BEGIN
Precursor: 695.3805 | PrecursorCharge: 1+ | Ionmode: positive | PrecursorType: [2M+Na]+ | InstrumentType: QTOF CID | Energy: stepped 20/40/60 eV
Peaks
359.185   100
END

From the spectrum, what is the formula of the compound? C20H24N4O
Assigned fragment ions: 359.185 C20H24N4NaO+
